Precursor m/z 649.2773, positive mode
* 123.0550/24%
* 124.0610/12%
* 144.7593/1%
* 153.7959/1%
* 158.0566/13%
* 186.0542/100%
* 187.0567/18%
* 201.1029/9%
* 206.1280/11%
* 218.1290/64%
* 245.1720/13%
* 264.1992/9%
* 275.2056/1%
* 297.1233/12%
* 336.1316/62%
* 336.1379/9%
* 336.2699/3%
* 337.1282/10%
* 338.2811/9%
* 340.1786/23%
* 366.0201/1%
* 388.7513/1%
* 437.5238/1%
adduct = [2M+Na]+
formula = C17H19N3O3
precursor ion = C34H38N6NaO6+
fragments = 336.1316 C17H19N3NaO3+; 297.1233 C17H17N2O3+; 201.1029 C12H13N2O+; 186.0542 C11H8NO2+; 123.0550 C6H7N2O+
smiles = Cc1nc(C(=O)N2CC(C)C(C(N)=O)C2)c(-c2ccccc2)o1
instrument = Bruker timsTOF Pro 2
collision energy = 60 eV
ccs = 254.4
